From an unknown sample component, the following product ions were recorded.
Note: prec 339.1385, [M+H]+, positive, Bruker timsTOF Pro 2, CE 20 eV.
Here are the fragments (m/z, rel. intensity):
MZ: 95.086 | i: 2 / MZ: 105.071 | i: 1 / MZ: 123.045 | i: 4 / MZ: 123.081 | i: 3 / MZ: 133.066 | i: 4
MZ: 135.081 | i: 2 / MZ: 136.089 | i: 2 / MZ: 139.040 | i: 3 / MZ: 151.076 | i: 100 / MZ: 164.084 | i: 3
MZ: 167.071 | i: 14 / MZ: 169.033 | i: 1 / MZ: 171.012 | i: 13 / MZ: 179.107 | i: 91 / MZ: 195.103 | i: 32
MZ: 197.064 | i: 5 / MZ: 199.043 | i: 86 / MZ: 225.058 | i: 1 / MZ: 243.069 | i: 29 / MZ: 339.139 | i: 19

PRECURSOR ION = C16H23N2O4S+
FRAGMENTS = 199.043 C9H11O3S+; 179.107 C11H15O2+; 151.076 C9H11O2+
FORMULA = C16H22N2O4S
RDBE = 7
GROUPS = benzene ring, pyrazole
NAME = 1-(2,5-diethoxy-4-methylbenzenesulfonyl)-3,5-dimethyl-1H-pyrazole
SMILES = c1(C)cc(C)n(S(=O)(=O)c2cc(OCC)c(C)cc2OCC)n1
